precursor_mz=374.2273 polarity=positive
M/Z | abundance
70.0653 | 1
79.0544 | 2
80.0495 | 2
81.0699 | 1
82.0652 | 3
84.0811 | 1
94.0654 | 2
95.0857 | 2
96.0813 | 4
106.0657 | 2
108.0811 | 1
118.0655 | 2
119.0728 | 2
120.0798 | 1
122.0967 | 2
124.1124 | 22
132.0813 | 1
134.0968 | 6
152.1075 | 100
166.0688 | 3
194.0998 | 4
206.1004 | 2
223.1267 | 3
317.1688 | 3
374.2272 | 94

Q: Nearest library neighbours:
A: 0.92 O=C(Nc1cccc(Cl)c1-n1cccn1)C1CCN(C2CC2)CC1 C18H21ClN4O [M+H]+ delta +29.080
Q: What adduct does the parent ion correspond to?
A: [M+H]+
Q: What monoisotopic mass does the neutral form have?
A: 373.2188
Q: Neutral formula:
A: C21H31N3OS
Q: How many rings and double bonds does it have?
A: 8
Q: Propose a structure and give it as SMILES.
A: O=C(C1CCN(C2CC2)CC1)N1CCCC(c2nc3c(s2)CCCC3)C1
Q: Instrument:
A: Bruker timsTOF Pro 2
Q: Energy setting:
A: stepped 20/40/60 eV
Q: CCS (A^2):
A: 192.6
